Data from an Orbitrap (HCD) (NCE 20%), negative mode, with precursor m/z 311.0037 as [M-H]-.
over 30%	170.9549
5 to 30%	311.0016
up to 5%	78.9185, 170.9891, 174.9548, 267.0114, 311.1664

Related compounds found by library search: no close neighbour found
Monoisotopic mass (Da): 312.0110
Formula: C12H13BrN2O3
Which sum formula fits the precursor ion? C12H12BrN2O3-
Compute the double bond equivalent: 7
Which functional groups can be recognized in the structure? carboxylic acid; amide; pyridine; aryl bromide
Suggested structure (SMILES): O=C(O)C1CCC(C(=O)Nc2ccc(Br)cn2)C1
